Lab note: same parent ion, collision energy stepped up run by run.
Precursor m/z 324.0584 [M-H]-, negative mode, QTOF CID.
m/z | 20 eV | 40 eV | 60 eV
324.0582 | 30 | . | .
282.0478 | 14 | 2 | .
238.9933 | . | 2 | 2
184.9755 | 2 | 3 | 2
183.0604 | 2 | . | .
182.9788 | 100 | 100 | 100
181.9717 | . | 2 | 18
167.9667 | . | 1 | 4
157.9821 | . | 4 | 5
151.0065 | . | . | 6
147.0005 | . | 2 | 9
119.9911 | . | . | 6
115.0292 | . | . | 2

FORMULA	C14H16ClN3O2S
NAME	N-(5-chloro-1,3-benzothiazol-2-yl)-2-acetamido-3-methylbutanamide
SMILES	CC(=O)NC(C(=O)Nc1nc2cc(Cl)ccc2s1)C(C)C
